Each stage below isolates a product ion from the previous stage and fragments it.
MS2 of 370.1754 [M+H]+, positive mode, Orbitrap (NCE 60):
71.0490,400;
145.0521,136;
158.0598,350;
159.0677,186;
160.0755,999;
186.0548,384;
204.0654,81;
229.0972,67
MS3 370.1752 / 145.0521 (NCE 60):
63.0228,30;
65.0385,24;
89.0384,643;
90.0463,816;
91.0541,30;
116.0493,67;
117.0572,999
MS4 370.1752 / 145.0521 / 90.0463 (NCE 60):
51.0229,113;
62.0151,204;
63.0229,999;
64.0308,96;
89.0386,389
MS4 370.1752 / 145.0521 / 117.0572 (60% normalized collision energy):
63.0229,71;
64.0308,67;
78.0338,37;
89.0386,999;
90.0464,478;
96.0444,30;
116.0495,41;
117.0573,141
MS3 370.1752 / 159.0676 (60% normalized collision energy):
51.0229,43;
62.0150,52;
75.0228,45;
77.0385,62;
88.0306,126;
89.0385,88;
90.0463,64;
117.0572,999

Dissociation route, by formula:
C20H24N3O4+, minus C11H17N2O3 gives C9H7NO+, minus C2HNO gives C7H6+
C20H24N3O4+, minus C11H17N2O3 gives C9H7NO+, minus CO gives C8H7N+
C20H24N3O4+, minus C10H15N2O3 gives C10H9NO+
- State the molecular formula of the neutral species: C20H23N3O4
- Enter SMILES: COc1ccc2nccc(C(=O)N3CCN(C(=O)C4CCCO4)CC3)c2c1
